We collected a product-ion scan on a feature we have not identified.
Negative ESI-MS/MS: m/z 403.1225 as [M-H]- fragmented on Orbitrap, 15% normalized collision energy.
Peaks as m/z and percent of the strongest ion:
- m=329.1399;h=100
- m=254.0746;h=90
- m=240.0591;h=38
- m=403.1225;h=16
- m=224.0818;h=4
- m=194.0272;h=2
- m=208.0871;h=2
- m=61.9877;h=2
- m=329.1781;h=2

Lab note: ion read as [M-H]-, so M = 403.1225 + 1.0073 = 404.1298 Da.
We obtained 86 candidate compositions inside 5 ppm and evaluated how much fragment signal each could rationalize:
C10H20F3N8O4P +0.1 ppm, 98%
C17H21ClN8S -0.2 ppm, 98%
C9H22ClF5N8S +0.2 ppm, 98%
C11H20ClF3N8O3 -0.3 ppm, 98%
C22H20N4O2S -2.3 ppm, 98%
Fragment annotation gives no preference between C22H20N4O2S and C17H21ClN8S; C22H20N4O2S is the formula (-2.3 ppm, RDBE 15).
Assigned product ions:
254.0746 C14H12N3S-, loss of C8H7NO2
240.0591 C13H10N3S-, loss of C9H9NO2
The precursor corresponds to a C22H20N4O2S species with structure COc1ccc(NC(=O)CSc2cc(C)nc3c(-c4ccccc4)cnn23)cc1.
Similar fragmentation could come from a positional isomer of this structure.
